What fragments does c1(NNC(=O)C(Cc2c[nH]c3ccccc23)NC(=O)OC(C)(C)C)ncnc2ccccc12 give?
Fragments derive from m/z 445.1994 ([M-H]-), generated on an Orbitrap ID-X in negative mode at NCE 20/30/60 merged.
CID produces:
over 30%: 144.0555 242.0665 371.1239. 5 to 30%: 41.9979 116.0496 159.0663 199.0610 445.1972.
